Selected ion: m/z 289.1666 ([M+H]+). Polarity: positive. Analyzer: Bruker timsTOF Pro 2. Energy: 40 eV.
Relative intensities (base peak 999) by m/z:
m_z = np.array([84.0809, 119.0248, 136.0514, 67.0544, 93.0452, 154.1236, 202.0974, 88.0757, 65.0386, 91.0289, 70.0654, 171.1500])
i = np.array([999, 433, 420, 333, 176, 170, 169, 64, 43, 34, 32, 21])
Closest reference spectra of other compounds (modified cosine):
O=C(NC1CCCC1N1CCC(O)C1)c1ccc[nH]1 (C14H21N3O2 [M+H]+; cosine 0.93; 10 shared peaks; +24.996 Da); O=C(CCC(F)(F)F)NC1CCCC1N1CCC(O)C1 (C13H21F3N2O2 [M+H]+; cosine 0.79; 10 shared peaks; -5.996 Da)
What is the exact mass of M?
288.1586
Candidate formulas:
C10H23F3N4S (-0.8 ppm), C15H20N4O2 (+2.4 ppm), C14H24O6 (+7.1 ppm); 15 CHNOPSFCl formulas within 10 ppm
Give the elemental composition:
C15H20N4O2
MS2 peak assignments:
136.0514 C6H6N3O+, 119.0248 C6H3N2O+, 84.0809 C5H10N+
Rings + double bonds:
8
Q: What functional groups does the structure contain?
amide; alcohol; tertiary amine; nitrile; pyrrolidine
Translate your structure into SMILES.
N#Cc1ccc(C(=O)NC2CCCC2N2CCC(O)C2)[nH]1
Compound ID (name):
5-cyano-N-[(1R,2S)-2-(3-hydroxypyrrolidin-1-yl)cyclopentyl]-1H-pyrrole-2-carboxamide
